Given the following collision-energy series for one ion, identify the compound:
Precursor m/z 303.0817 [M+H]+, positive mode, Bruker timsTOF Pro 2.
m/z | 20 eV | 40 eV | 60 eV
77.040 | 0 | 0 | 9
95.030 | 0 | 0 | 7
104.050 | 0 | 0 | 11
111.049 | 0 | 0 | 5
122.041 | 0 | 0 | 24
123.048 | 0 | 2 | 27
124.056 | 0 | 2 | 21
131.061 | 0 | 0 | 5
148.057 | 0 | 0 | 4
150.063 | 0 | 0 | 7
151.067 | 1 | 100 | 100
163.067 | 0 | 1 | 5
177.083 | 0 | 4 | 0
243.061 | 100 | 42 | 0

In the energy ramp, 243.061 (C10H12FN2O2S+) starts as the base peak and 151.067 (C8H8FN2+) ends as it.
{"fragments": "243.061 C10H12FN2O2S+; 151.067 C8H8FN2+; 124.056 C7H7FN+; 122.041 C7H5FN+", "formula": "C12H15FN2O4S", "smiles": "COC(=O)CNc1cc(N2CCCS2(=O)=O)ccc1F"}
